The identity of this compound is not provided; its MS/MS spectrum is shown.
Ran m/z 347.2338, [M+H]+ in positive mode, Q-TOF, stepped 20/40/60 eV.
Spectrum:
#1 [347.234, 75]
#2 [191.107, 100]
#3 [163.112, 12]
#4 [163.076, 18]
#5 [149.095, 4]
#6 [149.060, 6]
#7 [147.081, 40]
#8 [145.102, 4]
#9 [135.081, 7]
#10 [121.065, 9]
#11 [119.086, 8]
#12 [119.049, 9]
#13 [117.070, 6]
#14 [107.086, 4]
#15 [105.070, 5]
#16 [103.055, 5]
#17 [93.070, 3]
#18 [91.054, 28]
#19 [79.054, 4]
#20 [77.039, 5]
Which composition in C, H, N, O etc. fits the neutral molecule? C20H30N2O3
SMILES: c12cc(CN3CCC(C(=O)N(C)C)CC3)c(OCC)cc1CC(C)O2
